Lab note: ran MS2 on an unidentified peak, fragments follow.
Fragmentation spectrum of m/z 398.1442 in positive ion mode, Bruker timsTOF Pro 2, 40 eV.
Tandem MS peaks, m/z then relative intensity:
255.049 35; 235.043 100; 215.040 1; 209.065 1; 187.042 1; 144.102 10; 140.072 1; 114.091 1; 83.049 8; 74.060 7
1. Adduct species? [M+H]+
2. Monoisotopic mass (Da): 397.1362
3. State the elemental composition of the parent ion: C17H19F3N5O3+
4. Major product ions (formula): 255.049 C10H6F3N4O+, 235.043 C10H5F2N4O+, 144.102 C7H14NO2+
5. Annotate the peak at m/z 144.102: C7H14NO2+
6. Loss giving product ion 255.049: C7H13NO2
7. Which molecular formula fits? C17H18F3N5O3
8. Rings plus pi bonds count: 10
9. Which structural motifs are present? urea, pyridine, morpholine, pyrazole, trifluoromethyl
10. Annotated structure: O=C(Nc1ccn(-c2ncccc2C(F)(F)F)n1)N1CCOC2(CCOC2)C1
